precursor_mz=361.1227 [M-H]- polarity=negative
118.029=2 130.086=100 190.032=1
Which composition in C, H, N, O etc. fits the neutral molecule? C18H22N2O4S. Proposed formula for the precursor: C18H21N2O4S-. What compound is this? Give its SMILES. COc1ccccc1-c1nc(CC(=O)NC(CC(C)C)C(=O)O)cs1. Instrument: Orbitrap ID-X. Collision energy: NCE 30.
